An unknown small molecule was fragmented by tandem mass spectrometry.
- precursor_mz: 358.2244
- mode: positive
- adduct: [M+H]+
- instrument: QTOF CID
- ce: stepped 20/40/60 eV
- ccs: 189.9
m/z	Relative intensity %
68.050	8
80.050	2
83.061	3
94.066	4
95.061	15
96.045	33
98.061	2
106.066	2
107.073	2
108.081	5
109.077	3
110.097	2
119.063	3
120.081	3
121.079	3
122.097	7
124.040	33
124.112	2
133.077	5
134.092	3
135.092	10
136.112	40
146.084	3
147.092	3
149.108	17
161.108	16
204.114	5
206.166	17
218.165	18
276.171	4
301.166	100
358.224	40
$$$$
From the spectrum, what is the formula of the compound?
C19H27N5O2
Structure, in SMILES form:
Cc1nc(C)c(C(=O)NCC2CCCN(C3CC3)C2c2ccnn2C)o1
